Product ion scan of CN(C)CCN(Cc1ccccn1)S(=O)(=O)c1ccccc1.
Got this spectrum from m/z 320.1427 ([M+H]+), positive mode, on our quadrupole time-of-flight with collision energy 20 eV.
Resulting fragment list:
tall (>30%): [178.1345,275.0857,320.1433]
medium (5-30%): [133.0768]
short (<5%): [72.0811,135.0922]
Collision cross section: 168.8
